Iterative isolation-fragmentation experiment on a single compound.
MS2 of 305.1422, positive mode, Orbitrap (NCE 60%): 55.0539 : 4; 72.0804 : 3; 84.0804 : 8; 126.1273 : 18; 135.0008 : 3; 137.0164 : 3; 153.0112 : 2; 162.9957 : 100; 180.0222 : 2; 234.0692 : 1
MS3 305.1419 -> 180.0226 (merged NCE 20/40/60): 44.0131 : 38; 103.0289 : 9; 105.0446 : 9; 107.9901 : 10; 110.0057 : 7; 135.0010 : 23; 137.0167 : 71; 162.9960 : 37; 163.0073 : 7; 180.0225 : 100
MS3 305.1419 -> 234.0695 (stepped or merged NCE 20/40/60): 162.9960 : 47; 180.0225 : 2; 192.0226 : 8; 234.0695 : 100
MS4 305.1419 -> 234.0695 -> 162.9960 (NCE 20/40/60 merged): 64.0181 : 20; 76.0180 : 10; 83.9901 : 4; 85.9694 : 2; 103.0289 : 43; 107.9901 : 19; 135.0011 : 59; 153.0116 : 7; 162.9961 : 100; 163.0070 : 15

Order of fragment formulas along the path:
C15H21N4OS+ -(C8H15N)-> C7H6N3OS+
C15H21N4OS+ -(C4H9N)-> C11H12N3OS+ -(C4H9N)-> C7H3N2OS+
Adduct	[M+H]+
Formula	C15H20N4OS
Smiles	n1snc2ccc(C(=O)NCCCCN3CCCC3)cc12
